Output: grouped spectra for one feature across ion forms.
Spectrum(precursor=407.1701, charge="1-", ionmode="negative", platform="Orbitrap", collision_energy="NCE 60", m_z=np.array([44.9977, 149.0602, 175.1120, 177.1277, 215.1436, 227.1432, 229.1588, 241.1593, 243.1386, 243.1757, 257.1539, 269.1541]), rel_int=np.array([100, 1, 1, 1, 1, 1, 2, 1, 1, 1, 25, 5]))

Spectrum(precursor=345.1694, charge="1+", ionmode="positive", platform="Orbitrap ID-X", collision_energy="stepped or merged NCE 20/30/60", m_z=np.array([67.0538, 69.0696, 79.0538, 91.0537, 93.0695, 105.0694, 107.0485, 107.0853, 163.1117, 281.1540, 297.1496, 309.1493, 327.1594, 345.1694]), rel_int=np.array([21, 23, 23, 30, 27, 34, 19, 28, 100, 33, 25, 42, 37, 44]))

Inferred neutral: 362.1719 from 407.1701 as [M+HCOO]-; 362.1727 from 345.1694 as [M+H-H2O]+
FORMULA: C20H26O6
FRAGMENTS: from the [M+H-H2O]+ precursor, 327.1594 C20H23O4+; 309.1493 C20H21O3+; 281.1540 C19H21O2+; 163.1117 C11H15O+; 105.0694 C8H9+
NP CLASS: Terpenoids > Diterpenoids > Secokaurane diterpenoids
SMILES: C=C1C(=O)C23CC1CC(O)C2C12COC(O)C1C(C)(C)CCC2OC3=O
REPORTED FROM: Isodon sculponeatus, Isodon japonicus, Isodon nervosus, Isodon longitubus, among others
